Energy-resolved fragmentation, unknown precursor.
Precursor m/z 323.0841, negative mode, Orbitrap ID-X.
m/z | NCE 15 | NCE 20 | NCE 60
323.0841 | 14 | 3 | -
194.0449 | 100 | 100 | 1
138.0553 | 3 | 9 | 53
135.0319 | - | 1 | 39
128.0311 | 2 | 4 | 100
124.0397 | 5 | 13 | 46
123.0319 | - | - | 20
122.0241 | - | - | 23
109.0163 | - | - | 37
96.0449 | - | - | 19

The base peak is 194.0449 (C9H8NO4-) when the collision energy is low and 128.0311 (C6H4F2N-) when it is high.
Q: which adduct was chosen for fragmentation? [M-H]-. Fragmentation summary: 194.0449 C9H8NO4-; 138.0553 C7H8NO2-; 135.0319 C7H5NO2-; 128.0311 C6H4F2N-; 124.0397 C6H6NO2-; 123.0319 C6H5NO2-; 122.0241 C6H4NO2-; 109.0163 C5H3NO2-. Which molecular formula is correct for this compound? C15H14F2N2O4. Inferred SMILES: COc1cn(CC(=O)Nc2ccc(F)cc2F)c(CO)cc1=O.
